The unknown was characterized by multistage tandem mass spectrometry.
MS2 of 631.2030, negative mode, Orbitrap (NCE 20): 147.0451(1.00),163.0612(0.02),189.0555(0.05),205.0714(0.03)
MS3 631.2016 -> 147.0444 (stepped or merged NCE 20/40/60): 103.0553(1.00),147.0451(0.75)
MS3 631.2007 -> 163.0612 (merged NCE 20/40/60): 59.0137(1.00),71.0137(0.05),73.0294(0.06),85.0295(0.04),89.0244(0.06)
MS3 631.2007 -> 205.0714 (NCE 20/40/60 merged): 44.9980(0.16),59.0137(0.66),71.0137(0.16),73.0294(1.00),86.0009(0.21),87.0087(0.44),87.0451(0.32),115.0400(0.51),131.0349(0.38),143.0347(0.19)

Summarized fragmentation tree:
C31H35O14- -(C22H28O12)-> C9H7O2-
C31H35O14- -(C25H24O9)-> C6H11O5-
C31H35O14- -(C23H22O8)-> C8H13O6-
Q: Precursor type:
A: [M+HCOO]-
Q: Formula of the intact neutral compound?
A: C30H34O12
Q: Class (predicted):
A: Phenylpropanoids and polyketides > Cinnamic acids and derivatives > Cinnamic acid esters
Q: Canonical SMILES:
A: O1C(COC2OC(C)C(O)C(OC(=O)C=Cc3ccccc3)C2O)C(O)C(O)C(O)C1OC(=O)C=Cc1ccccc1
